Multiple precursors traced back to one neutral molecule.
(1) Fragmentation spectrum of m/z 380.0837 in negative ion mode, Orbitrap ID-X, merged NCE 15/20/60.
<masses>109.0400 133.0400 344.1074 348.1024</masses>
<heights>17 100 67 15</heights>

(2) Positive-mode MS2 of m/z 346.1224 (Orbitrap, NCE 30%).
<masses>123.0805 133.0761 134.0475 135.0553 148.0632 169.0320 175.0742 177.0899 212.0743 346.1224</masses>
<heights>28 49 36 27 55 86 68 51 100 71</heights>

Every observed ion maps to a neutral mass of 345.1143 from 380.0837 as [M+Cl]-; 345.1151 from 346.1224 as [M+H]+.
- what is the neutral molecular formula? C17H19N3O3S
- Peak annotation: from the [M+H]+ precursor, 212.0743 C10H14NO2S+; 169.0320 C8H9O2S+; 148.0632 C8H8N2O+; 134.0475 C7H6N2O+; 133.0761 C8H9N2+
- Resolved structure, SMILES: c1cc(S(=O)(=O)NCCn2cc(-c3ccco3)cn2)cc(C)c1C
